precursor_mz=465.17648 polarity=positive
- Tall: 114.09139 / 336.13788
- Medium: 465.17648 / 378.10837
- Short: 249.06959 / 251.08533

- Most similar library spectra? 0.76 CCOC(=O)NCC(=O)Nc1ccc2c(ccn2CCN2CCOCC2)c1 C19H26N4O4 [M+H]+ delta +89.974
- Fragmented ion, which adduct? [M+H]+
- Neutral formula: C22H26F2N4O3S
- Which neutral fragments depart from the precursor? C4H9NO (morpholine) to 378.10837
- Molecular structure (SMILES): N(C(=O)CSc1nc(=O)n(CCN2CCOCC2)c2c1CCCC2)c1ccc(F)c(F)c1
- Instrument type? Orbitrap ID-X
- CE: 20% (normalized)
